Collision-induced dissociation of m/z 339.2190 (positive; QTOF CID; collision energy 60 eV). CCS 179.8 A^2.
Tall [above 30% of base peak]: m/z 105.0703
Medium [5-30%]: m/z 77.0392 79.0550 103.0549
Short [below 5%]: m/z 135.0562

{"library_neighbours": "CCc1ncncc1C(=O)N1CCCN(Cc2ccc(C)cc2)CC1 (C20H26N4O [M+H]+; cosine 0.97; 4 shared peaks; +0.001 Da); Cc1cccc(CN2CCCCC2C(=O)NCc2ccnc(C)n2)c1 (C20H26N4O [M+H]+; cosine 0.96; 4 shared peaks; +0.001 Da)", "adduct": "[M+H]+", "candidate_formulas": "C12H28ClFN8 (+2.3 ppm), C20H26N4O (+3.1 ppm), C20H34S2 (+4.5 ppm), C16H32ClFN2O2 (-5.6 ppm), C18H36Cl2O (-7.7 ppm); 23 CHNOPSFCl formulas within 10 ppm", "formula": "C20H26N4O", "fragments": "105.0703 C8H9+, 103.0549 C8H7+, 79.0550 C6H7+, 77.0392 C6H5+", "smiles": "CCc1ncncc1C(=O)N1CCCN(Cc2ccccc2C)CC1"}
